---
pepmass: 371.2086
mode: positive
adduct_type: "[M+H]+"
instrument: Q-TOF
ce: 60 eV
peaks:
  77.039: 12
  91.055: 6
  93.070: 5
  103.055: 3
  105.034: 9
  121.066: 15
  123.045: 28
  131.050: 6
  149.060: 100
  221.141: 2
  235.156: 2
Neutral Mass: 370.2005
Precursor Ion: C20H27N4O3+
Fragments: 149.060 C9H9O2+; 131.050 C9H7O+; 123.045 C7H7O2+; 121.066 C8H9O+; 105.034 C7H5O+; 93.070 C7H9+; 91.055 C7H7+; 77.039 C6H5+
Diagnostic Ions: 91.055 = benzyl/tropylium, 77.039 = phenyl
Formula: C20H26N4O3
Rdbe: 10
Groups: alcohol, aniline nitrogen, benzene ring, piperidine, pyrimidine
Smiles: CN(Cc1ccc2c(c1)OCCO2)c1cc(N2CCCC(CO)C2)ncn1
